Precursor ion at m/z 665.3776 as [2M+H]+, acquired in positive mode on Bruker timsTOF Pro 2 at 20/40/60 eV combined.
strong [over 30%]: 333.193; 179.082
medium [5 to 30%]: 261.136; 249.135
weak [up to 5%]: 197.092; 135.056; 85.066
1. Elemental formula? C17H24N4O3
2. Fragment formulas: 333.193 C17H25N4O3+; 261.136 C13H17N4O2+; 249.135 C12H17N4O2+; 179.082 C9H11N2O2+
3. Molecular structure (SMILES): CC1Cc2c(C(=O)N(CCC#N)C3CCOCC3)n[nH]c2C(C)O1
